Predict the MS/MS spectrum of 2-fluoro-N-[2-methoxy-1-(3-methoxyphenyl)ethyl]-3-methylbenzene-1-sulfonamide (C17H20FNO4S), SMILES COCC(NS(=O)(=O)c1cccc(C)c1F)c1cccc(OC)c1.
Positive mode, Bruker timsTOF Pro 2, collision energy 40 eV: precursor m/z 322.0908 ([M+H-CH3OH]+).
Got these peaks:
* [83.029,8]
* [86.059,3]
* [109.045,100]
* [116.047,5]
* [117.055,10]
* [118.065,3]
* [121.064,3]
* [125.040,16]
* [132.047,4]
* [134.061,4]
* [148.076,7]
* [149.087,7]
CCS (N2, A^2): 168.4
